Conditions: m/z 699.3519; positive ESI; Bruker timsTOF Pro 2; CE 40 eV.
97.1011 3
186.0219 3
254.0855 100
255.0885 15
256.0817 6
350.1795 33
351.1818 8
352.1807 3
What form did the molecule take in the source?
[2M+H]+
State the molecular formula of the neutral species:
C19H27NO3S
Assign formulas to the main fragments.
350.1795 C19H28NO3S+, 254.0855 C12H16NO3S+
Please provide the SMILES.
CC1(NC(=O)c2ccc(S(=O)(=O)C3CCCC3)cc2)CCCCC1
